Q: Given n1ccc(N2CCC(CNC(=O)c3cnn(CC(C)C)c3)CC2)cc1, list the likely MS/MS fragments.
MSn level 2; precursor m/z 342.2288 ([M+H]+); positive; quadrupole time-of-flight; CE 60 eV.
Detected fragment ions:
m/z 79.0422  11 "C5H5N+", 93.0577  3 "C6H7N+", 94.0527  3 "C5H6N2+", 95.0244  100 "C4H3N2O+", 106.0655  3 "C7H8N+", 107.0608  23 "C6H7N2+", 108.0685  14 "C6H8N2+", 119.0611  3 "C7H7N2+", 120.0685  4 "C7H8N2+", 121.0765  5 "C7H9N2+", 133.0765  8 "C8H9N2+", 147.0924  4 "C9H11N2+", 151.0873  11 "C8H11N2O+", 161.1080  10 "C10H13N2+", 175.1238  9 "C11H15N2+", 192.1502  4 "C11H18N3+", 218.1290  3 "C12H16N3O+", 298.1674  11 "C16H20N5O+"
